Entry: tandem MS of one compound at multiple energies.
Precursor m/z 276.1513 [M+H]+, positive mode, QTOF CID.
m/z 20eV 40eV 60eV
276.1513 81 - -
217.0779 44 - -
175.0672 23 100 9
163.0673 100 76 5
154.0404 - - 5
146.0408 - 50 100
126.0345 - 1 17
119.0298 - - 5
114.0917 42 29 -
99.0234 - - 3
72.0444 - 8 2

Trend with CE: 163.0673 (C9H8FN2+) dominant early, 146.0408 (C9H5FN+) dominant late.
Question: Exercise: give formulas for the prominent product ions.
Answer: 217.0779 C12H10FN2O+, 175.0672 C10H8FN2+, 163.0673 C9H8FN2+, 146.0408 C9H5FN+, 114.0917 C6H12NO+
Question: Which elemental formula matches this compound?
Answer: C15H18FN3O
Question: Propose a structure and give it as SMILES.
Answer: CCCNC(=O)CCNc1ccc2ccc(F)cc2n1
